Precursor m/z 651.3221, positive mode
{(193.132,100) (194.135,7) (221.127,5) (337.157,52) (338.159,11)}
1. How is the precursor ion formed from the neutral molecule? [2M+Na]+
2. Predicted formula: C15H26N2O3S
3. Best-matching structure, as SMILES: CCCNC(=O)C1CCCN(C(=O)C2(O)CCSCC2)C1
4. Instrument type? Bruker timsTOF Pro 2
5. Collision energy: 60 eV
6. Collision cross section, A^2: 250.1
